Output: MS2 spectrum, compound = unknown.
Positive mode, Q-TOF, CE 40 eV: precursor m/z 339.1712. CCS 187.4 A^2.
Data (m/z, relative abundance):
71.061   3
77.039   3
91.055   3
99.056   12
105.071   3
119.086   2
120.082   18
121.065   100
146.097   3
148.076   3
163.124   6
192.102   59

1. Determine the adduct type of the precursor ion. [M+H]+
2. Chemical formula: C20H22N2O3
3. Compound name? 4-[2-(3-hydroxy-4-methylphenyl)acetyl]-3-(3-methylphenyl)piperazin-2-one
4. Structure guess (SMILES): Cc1cccc(C2C(=O)NCCN2C(=O)Cc2ccc(C)c(O)c2)c1
